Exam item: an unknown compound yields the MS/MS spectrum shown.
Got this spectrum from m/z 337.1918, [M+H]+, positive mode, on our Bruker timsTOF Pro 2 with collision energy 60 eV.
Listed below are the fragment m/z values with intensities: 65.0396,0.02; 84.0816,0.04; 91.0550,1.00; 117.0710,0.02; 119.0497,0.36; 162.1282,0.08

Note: [M+H]+ assumed; M = 337.1918 - 1.0073 = 336.1845 Da.
32 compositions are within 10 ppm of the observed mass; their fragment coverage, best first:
C14H24N8S +0.2 ppm, 100%
C18H25FN2O3 -1.2 ppm, 100%
C21H24N2O2 +2.2 ppm, 100%
C16H25ClN6 +4.8 ppm, 100%
C16H22F2N6 -8.6 ppm, 100%
Tie-break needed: C21H24N2O2 = C14H24N8S on fragment coverage. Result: C21H24N2O2 (+2.2 ppm, RDBE 11).
Peak-by-peak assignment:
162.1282 C11H16N+, loss of C10H9NO2
119.0497 C8H7O+, loss of C13H18N2O
91.0550 C7H7+, loss of C14H18N2O2; benzyl/tropylium
84.0816 C5H10N+, loss of C16H15NO2; tetrahydropyridinium (piperidine type)
Product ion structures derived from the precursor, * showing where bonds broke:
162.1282 *N1CCC(c2ccccc2)CC1
119.0497 *C(=O)c1ccccc1C
91.0550 *c1ccccc1C
84.0816 *C1CCN(*)CC1
The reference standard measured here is 2-methyl-N-[2-oxo-2-(4-phenylpiperidin-1-yl)ethyl]benzamide, C21H24N2O2, C(=O)(NCC(=O)N1CCC(c2ccccc2)CC1)c1ccccc1C.
